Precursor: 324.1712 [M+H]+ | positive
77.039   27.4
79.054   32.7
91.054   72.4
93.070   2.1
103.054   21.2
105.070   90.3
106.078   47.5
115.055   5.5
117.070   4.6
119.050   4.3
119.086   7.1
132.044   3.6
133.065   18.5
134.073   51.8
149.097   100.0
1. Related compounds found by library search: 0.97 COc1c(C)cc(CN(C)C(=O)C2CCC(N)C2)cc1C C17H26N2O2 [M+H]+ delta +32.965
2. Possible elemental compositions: C13H27Cl2N5 (-1.3 ppm), C19H21N3O2 (+1.7 ppm), C13H23F2N3O4 (-5.4 ppm), C12H26FN5S2 (+7.9 ppm), C13H26ClN3O4 (+8.5 ppm); 27 CHNOPSFCl formulas within 10 ppm
3. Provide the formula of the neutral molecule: C19H21N3O2
4. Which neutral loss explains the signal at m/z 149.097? C9H9N3O
5. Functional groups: methoxy; benzene ring; pyrimidine
6. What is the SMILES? COc1c(C)cc(CN(C)c2nc3ccccc3c(=O)[nH]2)cc1C
7. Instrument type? Bruker timsTOF Pro 2
8. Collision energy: 60 eV
9. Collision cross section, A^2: 176.4
